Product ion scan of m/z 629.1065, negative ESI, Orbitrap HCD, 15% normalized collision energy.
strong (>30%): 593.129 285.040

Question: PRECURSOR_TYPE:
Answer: [M+Cl]-
Question: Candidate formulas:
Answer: C30H26O13 (-0.4 ppm), C22H30N2O15S (+0.7 ppm), C19H34ClF3O13S (+1.7 ppm), C25H35ClO10S2 (+1.8 ppm), C31H30O8S2 (-1.9 ppm); 475 CHNOPSFCl formulas within 5 ppm
Question: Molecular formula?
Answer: C30H26O13
Question: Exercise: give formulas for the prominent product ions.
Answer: 593.129 C30H25O13-, 285.040 C15H9O6-
Question: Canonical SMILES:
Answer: O=C(C=Cc1ccc(O)cc1)OCC1OC(Oc2ccc3c(=O)cc(-c4ccc(O)c(O)c4)oc3c2O)C(O)C(O)C1O
